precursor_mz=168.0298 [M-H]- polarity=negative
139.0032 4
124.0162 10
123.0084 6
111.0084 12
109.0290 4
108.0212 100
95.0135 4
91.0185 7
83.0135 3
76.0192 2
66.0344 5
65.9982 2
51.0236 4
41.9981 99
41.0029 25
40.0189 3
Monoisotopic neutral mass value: 169.0375. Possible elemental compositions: C5H9F2NOS (-1.3 ppm), C7H7NO4 (-2.6 ppm). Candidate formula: C7H7NO4. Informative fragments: 41.9981 = cyanate. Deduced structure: c1(O)ccc(C(=O)NO)cc1O. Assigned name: Didox. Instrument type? Orbitrap ID-X. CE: NCE 60%.
